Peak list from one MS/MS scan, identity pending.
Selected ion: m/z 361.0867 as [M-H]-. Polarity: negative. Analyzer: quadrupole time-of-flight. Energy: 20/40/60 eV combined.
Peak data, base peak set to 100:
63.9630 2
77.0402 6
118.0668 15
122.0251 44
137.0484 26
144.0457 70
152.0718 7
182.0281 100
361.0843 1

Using [M-H]-, the arithmetic 361.0867 + 1.0073 gives 362.0940 Da for M.
Taking C17H18N2O5S from the 125 candidates at 10 ppm (+0.9 ppm error, RDBE 10).
Consistent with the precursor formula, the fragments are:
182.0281 C8H8NO2S-, loss of C9H9NO3
152.0718 C8H10NO2-, loss of C9H7NO3S
144.0457 C9H6NO-, loss of C8H11NO4S
137.0484 C7H7NO2-, loss of C10H10NO3S
118.0668 C8H8N-, loss of C9H9NO5S
77.0402 C6H5-, loss of C11H12N2O5S
Conclusion: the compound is COc1ccc(NC(=O)NC2CS(=O)(=O)c3ccccc32)cc1OC, formula C17H18N2O5S.
